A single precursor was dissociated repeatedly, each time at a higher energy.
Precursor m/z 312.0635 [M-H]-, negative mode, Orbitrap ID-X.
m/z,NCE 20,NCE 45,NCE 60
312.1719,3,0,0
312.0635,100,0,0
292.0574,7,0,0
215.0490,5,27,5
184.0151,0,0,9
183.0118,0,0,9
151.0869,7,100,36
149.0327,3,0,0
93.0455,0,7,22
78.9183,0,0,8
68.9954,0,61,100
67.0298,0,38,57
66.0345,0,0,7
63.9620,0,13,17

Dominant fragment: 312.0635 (C10H13F3N3O3S-) at low energy, 68.9954 (CF3-) at high energy.
Note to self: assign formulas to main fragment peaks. 215.0490 C8H11N2O3S-, 93.0455 C5H5N2-, 68.9954 CF3-, 67.0298 C3H3N2-, 63.9620 O2S-
From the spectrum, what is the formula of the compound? C10H14F3N3O3S
What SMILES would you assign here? O=S(=O)(NCC(F)(F)F)c1cnn(C2CCOCC2)c1
